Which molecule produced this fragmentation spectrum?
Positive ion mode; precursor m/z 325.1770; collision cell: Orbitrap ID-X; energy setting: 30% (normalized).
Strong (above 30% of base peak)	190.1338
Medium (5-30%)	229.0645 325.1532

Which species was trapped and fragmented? [M+H]+
What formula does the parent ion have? C17H21N6O+
Chemical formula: C17H20N6O
Annotated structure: Cc1cnc(N2CCC(COc3ccc4nccn4n3)CC2)nc1
